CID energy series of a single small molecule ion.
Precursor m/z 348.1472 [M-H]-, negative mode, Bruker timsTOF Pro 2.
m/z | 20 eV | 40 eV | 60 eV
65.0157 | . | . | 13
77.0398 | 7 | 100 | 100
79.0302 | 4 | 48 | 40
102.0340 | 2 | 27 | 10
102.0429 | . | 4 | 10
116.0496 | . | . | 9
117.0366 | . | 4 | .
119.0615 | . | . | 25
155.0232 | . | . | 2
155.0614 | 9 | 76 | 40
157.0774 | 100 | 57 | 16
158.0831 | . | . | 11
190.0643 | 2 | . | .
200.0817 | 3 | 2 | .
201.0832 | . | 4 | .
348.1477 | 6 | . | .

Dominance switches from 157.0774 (C10H9N2-) to 77.0398 (C6H5-) across the collision energy range.
- Formula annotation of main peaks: 157.0774 C10H9N2-; 155.0614 C10H7N2-; 119.0615 C7H7N2-; 102.0340 C7H4N-; 79.0302 C4H3N2-; 77.0398 C6H5-; 65.0157 C3HN2-
- What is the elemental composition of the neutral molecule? C19H19N5O2
- What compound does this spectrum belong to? N-{[4-(carbamoylamino)phenyl]methyl}-2-phenyl-2-(1H-pyrazol-1-yl)acetamide
- Predicted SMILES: NC(=O)Nc1ccc(CNC(=O)C(c2ccccc2)n2cccn2)cc1
